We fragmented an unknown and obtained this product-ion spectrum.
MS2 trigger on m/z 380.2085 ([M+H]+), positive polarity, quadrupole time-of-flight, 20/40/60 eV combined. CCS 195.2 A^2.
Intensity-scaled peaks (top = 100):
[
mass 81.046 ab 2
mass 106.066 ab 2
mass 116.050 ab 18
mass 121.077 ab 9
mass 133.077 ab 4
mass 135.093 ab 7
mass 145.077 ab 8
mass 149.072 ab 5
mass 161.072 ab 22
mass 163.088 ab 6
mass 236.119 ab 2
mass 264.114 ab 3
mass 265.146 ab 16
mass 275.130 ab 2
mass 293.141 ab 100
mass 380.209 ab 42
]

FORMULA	C21H25N5O2
NAME	4-[({[3-(morpholine-4-carbonyl)-4H,5H,6H,7H-pyrazolo[1,5-a]pyridin-5-yl]methyl}amino)methyl]benzonitrile
SMILES	N#Cc1ccc(CNCC2CCn3ncc(C(=O)N4CCOCC4)c3C2)cc1
